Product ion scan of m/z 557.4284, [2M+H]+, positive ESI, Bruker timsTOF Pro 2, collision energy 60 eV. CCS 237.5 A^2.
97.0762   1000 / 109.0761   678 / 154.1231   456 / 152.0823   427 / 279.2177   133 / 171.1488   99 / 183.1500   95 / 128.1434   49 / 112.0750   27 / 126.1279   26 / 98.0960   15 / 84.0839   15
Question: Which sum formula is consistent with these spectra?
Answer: C15H26N4O
Question: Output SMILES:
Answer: N(Cc1c(C)n[nH]c1C)C(=O)N1CCC(C)CC(C)C1
